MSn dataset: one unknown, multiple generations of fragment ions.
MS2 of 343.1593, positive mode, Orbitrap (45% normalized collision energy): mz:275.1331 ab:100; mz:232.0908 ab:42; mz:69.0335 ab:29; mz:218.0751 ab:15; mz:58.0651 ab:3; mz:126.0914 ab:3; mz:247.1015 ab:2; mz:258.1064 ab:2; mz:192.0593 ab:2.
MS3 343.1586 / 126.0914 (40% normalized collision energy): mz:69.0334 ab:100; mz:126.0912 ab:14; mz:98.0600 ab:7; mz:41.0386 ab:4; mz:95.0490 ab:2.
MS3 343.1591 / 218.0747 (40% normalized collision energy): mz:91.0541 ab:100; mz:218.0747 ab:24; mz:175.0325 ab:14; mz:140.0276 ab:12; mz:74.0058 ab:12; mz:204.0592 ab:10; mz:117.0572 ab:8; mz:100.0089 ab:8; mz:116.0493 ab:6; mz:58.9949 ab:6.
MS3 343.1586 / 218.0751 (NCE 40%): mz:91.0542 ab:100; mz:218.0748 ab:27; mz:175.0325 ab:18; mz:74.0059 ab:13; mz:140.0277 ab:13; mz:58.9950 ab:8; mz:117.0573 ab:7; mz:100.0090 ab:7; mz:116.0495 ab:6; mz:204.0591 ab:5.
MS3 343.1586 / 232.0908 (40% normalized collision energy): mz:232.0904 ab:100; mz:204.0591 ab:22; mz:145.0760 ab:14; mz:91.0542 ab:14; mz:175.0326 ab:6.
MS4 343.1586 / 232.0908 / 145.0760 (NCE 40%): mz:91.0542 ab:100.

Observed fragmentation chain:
C18H23N4OS+, minus C11H11N3S gives C7H12NO+
C18H23N4OS+, minus C7H11NO gives C11H12N3S+
C18H23N4OS+, minus C7H11NO gives C11H12N3S+
C18H23N4OS+, minus C6H9NO gives C12H14N3S+
ADDUCT	[M+H]+
FORMULA	C18H22N4OS
SMILES	O=C(C1CC1)N1CCCN(c2nnc(Cc3ccccc3)s2)CC1
